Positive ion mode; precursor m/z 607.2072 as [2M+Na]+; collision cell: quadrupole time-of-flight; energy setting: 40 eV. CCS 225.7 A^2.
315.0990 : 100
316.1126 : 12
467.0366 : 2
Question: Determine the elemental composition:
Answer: C11H20N2O5S
Question: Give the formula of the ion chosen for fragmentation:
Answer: C22H40N4NaO10S2+
